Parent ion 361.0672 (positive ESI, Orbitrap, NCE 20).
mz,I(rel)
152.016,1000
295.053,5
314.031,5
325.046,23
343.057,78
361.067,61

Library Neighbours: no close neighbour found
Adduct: [M+H]+
Formula: C17H16N2O3S2
Fragments: 343.057 C17H15N2O2S2+; 152.016 C7H6NOS+
Rdbe: 11
Groups: amide; alcohol; thioether; pyridine; furan; thiophene
Smiles: CSc1ncccc1C(=O)NCC(O)(c1ccoc1)c1cccs1
